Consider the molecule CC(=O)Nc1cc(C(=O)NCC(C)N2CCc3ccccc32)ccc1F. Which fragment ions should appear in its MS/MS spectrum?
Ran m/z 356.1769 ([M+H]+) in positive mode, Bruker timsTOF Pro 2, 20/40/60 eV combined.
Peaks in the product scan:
peak                m/z                 Relative intensity  annotation
-------------------------------------------------------------------------------
1                   90.034              4
2                   110.041             27                  C6H5FN+
3                   138.036             16                  C7H5FNO+
4                   152.051             7                   C8H7FNO+
5                   160.041             2
6                   180.046             100                 C9H7FNO2+
7                   237.104             97                  C12H14FN2O2+
8                   356.177             17                  C20H23FN3O2+
Ion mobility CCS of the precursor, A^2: 190.0
